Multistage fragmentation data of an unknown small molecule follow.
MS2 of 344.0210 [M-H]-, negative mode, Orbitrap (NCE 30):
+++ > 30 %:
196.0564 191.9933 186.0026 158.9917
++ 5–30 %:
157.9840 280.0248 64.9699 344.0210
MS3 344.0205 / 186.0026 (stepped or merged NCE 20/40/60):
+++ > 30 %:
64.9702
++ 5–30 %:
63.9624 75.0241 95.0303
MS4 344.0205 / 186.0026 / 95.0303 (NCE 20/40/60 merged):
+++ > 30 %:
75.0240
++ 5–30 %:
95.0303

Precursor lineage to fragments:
C14H9F3NO4S-, minus C7H4F2O2 gives C7H5FNO2S-, minus CHNO2S gives C6H4F-
formula	C14H10F3NO4S
smiles	O=C(O)c1ccc(F)c(CNS(=O)(=O)c2ccc(F)cc2F)c1
